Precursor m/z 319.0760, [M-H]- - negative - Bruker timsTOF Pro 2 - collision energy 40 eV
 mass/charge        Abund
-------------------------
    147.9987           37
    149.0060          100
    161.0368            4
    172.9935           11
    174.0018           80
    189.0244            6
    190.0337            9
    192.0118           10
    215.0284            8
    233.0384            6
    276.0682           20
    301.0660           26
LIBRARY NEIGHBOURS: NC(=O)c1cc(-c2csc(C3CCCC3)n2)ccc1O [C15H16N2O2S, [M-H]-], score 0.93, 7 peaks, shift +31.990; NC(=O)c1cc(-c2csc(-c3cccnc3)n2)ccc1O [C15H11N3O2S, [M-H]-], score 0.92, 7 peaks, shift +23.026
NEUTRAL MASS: 320.0831
FORMULA: C15H16N2O4S
FRAGMENTS: 301.0660 C15H13N2O3S-, 276.0682 C14H14NO3S-, 233.0384 C11H9N2O2S-, 215.0284 C11H7N2OS-, 190.0337 C10H8NOS-, 174.0018 C9H4NOS-
NEUTRAL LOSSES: H2O (water) to 301.0660, CHNO (isocyanic acid) to 276.0682
SMILES: COC(=O)CCCc1nc(-c2ccc(O)c(C(N)=O)c2)cs1
